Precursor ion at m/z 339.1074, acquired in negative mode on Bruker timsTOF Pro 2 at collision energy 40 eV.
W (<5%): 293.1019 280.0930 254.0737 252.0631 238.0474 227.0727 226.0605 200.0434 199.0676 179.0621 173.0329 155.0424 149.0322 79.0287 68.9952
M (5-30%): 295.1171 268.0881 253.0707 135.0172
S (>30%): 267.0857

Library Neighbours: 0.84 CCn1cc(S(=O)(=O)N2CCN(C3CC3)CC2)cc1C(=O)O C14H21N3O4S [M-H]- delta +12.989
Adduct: [M-H]-
Neutral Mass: 340.1147
Formula: C15H15F3N4O2
Rdbe: 9
Smiles: OC(=O)c1cnc(C=Cc2cc(C(F)(F)F)nn2C)nc1C(C)C
